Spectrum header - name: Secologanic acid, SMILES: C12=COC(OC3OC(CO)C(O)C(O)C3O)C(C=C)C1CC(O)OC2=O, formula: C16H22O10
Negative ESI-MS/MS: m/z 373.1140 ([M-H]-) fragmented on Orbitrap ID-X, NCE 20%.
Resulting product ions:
43.0184:8[C2H3O-] 59.0132:21[C2H3O2-] 69.0339:18[C4H5O-] 71.0132:14[C3H3O2-] 89.0238:37[C3H5O3-] 93.0339:8[C6H5O-] 97.0288:42[C5H5O2-] 101.0238:20[C4H5O3-] 113.0238:10[C5H5O3-] 119.0342:18[C4H7O4-] 123.0444:12[C7H7O2-] 149.0600:50[C9H9O2-] 167.0704:16[C9H11O3-] 179.0552:11[C6H11O6-] 193.0496:100[C10H9O4-] 373.1130:55[C16H21O10-]
